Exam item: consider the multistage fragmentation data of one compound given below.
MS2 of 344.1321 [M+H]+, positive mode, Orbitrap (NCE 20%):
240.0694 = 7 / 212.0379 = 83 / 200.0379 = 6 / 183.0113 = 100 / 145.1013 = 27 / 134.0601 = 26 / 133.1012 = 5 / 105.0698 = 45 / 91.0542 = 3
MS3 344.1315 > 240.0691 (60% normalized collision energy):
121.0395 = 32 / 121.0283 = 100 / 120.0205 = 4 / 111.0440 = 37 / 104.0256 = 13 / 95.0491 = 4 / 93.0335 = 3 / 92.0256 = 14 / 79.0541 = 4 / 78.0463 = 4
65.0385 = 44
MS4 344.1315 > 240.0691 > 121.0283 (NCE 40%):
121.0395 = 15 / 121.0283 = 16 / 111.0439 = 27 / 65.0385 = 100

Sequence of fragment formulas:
C19H22NO3S+ -(C8H8)-> C11H14NO3S+
{"formula": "C19H21NO3S", "smiles": "CC1(C)CN(C(=O)c2ccc(S(C)(=O)=O)cc2)C1c1ccccc1"}
